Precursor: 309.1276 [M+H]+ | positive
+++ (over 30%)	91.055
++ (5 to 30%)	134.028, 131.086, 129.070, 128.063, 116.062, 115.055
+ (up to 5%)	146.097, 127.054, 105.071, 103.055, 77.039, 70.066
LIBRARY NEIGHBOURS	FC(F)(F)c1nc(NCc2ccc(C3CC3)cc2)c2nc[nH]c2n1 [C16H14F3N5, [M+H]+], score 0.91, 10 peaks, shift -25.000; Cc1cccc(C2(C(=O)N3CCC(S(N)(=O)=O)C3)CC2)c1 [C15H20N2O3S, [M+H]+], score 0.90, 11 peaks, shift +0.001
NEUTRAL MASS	308.1195
FORMULA	C15H20N2O3S
FRAGMENTS	134.028 C4H8NO2S+, 131.086 C10H11+, 129.070 C10H9+, 128.063 C10H8+, 116.062 C9H8+, 115.055 C9H7+, 91.055 C7H7+
SMILES	CCC1c2ccccc2CN1C(=O)CN1CCCS1(=O)=O
NAME	2-[2-(1-ethyl-2,3-dihydro-1H-isoindol-2-yl)-2-oxoethyl]-1lambda6,2-thiazolidine-1,1-dione
INSTRUMENT	Bruker timsTOF Pro 2
COLLISION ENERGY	60 eV
CCS	170.9
